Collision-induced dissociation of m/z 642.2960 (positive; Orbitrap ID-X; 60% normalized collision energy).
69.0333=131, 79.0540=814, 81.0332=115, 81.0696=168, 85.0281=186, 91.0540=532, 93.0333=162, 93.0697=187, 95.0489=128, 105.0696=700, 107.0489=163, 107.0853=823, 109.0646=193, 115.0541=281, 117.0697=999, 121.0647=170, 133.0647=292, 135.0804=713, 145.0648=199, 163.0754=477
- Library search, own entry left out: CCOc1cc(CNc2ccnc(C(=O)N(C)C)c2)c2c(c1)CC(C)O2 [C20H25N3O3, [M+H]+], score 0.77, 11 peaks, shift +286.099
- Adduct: [M+NH4]+
- Possible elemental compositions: C21H45N4O15P (+0.4 ppm), C24H48Cl2F2N6O2S2 (-0.6 ppm), C27H44O16 (-1.2 ppm), C30H42FN2O9P (+1.6 ppm), C23H43ClFN10O3PS (-4.6 ppm); 355 CHNOPSFCl formulas within 5 ppm
- Which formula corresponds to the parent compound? C27H44O16
- Determine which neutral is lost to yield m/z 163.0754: C17H37NO14
- Based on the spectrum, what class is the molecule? Prenol lipids / Terpene glycosides
- In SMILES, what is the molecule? CC(C)CC(=O)OC1OC=C(COC2OC(COC3OC(CO)C(O)C(O)C3O)C(O)C(O)C2O)C2CC(O)C(CO)C12
- Which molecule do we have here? Kanokoside D
- source_family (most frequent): Caprifoliaceae
